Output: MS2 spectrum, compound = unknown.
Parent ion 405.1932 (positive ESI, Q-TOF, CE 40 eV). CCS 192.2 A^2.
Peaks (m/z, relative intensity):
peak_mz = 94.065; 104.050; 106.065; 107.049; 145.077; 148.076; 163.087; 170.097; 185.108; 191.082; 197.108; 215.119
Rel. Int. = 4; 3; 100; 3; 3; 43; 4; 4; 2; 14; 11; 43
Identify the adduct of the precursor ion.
[M+H]+
Give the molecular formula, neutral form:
C23H24N4O3
Compound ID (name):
(2S,3S)-N-[(4-acetamidophenyl)methyl]-2-(1-phenyl-1H-pyrazol-4-yl)oxolane-3-carboxamide
Structure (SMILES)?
C1CC(C(=O)NCc2ccc(NC(C)=O)cc2)C(c2cnn(-c3ccccc3)c2)O1
